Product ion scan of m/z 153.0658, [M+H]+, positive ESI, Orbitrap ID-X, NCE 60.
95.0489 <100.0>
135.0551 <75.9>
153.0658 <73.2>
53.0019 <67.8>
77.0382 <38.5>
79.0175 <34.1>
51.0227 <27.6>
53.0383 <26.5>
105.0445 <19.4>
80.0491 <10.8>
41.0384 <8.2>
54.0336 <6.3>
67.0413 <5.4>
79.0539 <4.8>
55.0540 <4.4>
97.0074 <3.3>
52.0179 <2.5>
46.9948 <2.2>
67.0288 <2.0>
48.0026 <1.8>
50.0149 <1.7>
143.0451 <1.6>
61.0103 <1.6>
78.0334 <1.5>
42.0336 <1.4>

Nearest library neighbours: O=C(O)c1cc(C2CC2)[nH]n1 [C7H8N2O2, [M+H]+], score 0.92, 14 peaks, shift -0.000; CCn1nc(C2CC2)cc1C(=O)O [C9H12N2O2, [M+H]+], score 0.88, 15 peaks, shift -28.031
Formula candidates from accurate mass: C7H8N2O2 (-0.4 ppm)
Suggest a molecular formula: C7H8N2O2
Fragment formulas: 135.0551 C7H7N2O+, 105.0445 C6H5N2+, 41.0384 C3H5+
Which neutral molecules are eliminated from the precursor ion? H2O (water) to 135.0551
Deduced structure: O=C(O)c1cc2n(n1)CCC2
